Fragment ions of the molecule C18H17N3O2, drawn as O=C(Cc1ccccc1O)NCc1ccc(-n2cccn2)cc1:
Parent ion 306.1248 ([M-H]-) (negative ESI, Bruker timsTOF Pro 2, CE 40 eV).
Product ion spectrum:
big peaks, over 30% at m/z 107.0508.
mid-size peaks, 5 to 30% at m/z 106.0425,133.0301.
small peaks, up to 5% at m/z 105.0347.
Ion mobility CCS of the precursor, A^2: 176.8
